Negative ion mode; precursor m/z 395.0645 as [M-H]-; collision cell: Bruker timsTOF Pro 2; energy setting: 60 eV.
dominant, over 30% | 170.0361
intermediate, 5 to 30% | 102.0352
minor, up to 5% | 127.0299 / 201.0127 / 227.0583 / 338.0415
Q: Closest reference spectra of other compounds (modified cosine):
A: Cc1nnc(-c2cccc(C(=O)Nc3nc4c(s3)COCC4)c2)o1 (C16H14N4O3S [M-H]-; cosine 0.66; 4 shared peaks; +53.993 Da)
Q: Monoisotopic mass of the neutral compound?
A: 396.0715
Q: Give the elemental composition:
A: C19H16N4O2S2
Q: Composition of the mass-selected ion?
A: C19H15N4O2S2-
Q: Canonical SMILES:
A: Cc1nnc(-c2ccc(C(=O)Nc3nc(-c4ccc(C)s4)c(C)s3)cc2)o1
Q: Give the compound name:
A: 4-(5-methyl-1,3,4-oxadiazol-2-yl)-N-[5-methyl-4-(5-methylthiophen-2-yl)-1,3-thiazol-2-yl]benzamide
